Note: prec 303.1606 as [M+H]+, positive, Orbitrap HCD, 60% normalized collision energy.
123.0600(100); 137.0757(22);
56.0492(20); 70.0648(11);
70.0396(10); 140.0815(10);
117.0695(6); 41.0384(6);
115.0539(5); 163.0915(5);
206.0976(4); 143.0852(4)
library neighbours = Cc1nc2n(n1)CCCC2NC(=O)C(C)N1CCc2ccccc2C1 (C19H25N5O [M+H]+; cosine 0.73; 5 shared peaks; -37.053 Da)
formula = C16H19FN4O
precursor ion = C16H20FN4O+
fragments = 137.0757 C9H10F+, 123.0600 C8H8F+, 70.0648 C4H8N+, 70.0396 C2H4N3+, 56.0492 C3H6N+
groups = amide, benzene ring, aryl fluoride
smiles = Cc1cc(CCC(=O)N2CC(Cn3ccnn3)C2)ccc1F
